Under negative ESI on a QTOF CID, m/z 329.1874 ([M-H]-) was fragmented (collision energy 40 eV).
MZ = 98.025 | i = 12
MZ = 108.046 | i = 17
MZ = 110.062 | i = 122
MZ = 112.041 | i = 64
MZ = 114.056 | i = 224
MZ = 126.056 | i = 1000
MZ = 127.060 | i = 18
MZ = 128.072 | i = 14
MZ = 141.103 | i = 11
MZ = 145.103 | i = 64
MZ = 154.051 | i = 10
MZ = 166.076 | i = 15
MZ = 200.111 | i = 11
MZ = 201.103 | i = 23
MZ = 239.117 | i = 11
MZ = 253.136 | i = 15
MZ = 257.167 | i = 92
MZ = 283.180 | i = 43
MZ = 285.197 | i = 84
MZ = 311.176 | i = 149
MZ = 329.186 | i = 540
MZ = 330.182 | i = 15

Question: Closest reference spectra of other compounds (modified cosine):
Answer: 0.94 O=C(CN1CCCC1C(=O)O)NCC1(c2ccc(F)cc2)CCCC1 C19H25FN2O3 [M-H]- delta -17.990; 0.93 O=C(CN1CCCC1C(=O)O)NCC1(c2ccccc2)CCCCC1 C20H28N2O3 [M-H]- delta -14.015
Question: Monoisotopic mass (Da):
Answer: 330.1943
Question: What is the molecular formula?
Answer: C19H26N2O3
Question: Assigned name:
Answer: 1-({[(1-phenylcyclopentyl)methyl]carbamoyl}methyl)pyrrolidine-2-carboxylic acid
Question: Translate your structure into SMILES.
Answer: c1cccc(C2(CNC(=O)CN3CCCC3C(=O)O)CCCC2)c1
